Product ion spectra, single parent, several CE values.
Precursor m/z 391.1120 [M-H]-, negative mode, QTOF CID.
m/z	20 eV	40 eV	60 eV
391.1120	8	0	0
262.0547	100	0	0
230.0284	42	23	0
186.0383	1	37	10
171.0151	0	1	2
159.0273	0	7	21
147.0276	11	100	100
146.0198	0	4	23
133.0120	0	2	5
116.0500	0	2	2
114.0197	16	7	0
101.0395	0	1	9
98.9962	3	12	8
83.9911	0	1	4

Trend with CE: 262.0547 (C13H12NO3S-) dominant early, 147.0276 (C9H7S-) dominant late.
Which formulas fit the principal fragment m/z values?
262.0547 C13H12NO3S-; 230.0284 C12H8NO2S-; 186.0383 C11H8NS-; 159.0273 C10H7S-; 147.0276 C9H7S-; 146.0198 C9H6S-; 114.0197 C4H4NO3-
Composition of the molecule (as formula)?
C22H20N2O3S
Translate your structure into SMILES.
COC(=O)C(Cc1c[nH]c2ccccc12)NC(=O)c1sc2ccccc2c1C
